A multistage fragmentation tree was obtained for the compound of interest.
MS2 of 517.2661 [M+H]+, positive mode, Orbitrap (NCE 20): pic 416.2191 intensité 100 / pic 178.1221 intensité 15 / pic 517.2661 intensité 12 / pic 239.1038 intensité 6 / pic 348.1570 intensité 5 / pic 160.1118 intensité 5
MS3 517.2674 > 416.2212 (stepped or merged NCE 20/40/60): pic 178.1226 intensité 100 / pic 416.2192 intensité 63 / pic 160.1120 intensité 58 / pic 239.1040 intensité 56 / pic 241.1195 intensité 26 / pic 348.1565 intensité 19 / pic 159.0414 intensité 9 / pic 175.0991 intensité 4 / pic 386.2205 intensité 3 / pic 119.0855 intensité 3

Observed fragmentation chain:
C29H36F3N2O3+ -(C2H6F3N)-> C27H30NO3+
1. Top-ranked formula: C29H35F3N2O3
2. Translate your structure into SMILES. CCc1cc(C(C)=NOCc2ccc(C3CCCCC3)c(C(F)(F)F)c2)ccc1CN1CC(C(=O)O)C1
3. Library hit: Siponimod
